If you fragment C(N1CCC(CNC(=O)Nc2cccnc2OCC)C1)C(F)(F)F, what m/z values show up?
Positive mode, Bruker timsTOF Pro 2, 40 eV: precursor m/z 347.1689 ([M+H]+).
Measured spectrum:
166.0844, 1.00 = C7H11F3N+
164.0687, 0.85 = C7H9F3N+
111.0556, 0.82 = C5H7N2O+
137.0350, 0.75 = C6H5N2O2+
209.0901, 0.43 = C8H12F3N2O+
139.0871, 0.19 = C7H11N2O+
93.0449, 0.17 = C5H5N2+
183.1112, 0.11 = C7H14F3N2+
138.0532, 0.09 = C5H7F3N+
112.0370, 0.08 = C3H5F3N+
110.0216, 0.06 = C3H3F3N+
110.0478, 0.05 = C5H6N2O+
